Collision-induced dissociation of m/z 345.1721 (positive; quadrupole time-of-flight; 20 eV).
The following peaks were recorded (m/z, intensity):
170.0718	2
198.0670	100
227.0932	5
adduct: [M+H]+
candidate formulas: C19H25N2O2P (-1.6 ppm), C21H20N4O (+3.2 ppm), C17H26ClFN2O2 (-5.4 ppm), C13H28O10 (-9.9 ppm); 51 CHNOPSFCl formulas within 10 ppm
formula: C21H20N4O
precursor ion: C21H21N4O+
rdbe: 14
smiles: CC1CN(C(=O)c2cccc(Nc3cnccn3)c2)C1c1ccccc1
